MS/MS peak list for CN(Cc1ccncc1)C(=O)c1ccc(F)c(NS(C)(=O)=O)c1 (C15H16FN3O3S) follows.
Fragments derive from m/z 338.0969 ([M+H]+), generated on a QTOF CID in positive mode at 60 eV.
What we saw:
strong (>30%): 110.041 [C6H5FN+] 111.048 138.036 [C7H5FNO+]
medium (5-30%): 80.049 [C5H6N+] 90.034 [C6H4N+] 93.058 109.032 121.077
